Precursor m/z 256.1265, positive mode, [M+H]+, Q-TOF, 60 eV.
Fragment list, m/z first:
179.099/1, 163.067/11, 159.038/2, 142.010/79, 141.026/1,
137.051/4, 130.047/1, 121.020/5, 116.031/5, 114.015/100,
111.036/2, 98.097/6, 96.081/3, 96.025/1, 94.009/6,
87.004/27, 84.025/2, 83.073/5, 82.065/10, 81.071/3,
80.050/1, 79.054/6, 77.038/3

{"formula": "C12H15F2N3O", "smiles": "N1CCC(NC(=O)c2c(F)cncc2F)C1(C)C"}
